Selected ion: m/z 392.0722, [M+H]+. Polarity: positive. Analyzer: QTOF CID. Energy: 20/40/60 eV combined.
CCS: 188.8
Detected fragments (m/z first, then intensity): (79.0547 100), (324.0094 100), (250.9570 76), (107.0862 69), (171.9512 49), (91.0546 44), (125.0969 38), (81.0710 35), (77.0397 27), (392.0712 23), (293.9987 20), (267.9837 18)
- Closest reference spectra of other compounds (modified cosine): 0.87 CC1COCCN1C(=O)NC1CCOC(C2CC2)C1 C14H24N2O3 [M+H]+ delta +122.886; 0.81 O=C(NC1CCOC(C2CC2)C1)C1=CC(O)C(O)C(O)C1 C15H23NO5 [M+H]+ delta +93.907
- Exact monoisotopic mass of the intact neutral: 391.0644
- Empirical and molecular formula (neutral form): C16H18BrN5O2
- Main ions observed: 324.0094 C11H11BrN5O2+; 250.9570 C8H4BrN4O+; 125.0969 C8H13O+; 107.0862 C8H11+; 91.0546 C7H7+; 81.0710 C6H9+; 79.0547 C6H7+; 77.0397 C6H5+
- Unsaturation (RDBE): 10
- Annotated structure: O=C(NC1CCOC(C2CC2)C1)c1ccc(-n2cc(Br)cn2)nn1
